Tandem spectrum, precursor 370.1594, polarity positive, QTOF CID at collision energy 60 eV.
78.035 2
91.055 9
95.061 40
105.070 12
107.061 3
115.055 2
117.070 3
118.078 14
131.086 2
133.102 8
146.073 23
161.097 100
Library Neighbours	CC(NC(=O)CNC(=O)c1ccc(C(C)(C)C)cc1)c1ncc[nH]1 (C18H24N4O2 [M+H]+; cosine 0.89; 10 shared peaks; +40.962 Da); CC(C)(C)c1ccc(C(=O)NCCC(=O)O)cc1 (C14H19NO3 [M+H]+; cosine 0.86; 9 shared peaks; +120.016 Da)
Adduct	[M+H]+
Neutral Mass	369.1511
Formula	C20H23N3O2S
Fragments	161.097 C11H13O+, 146.073 C8H8N3+, 133.102 C10H13+, 118.078 C9H10+, 95.061 C5H7N2+
Groups	amide, thioether, benzene ring, pyridine
Smiles	c1cc(C(C)(C)C)ccc1C(=O)N1CSCC1C(=O)Nc1ccncc1
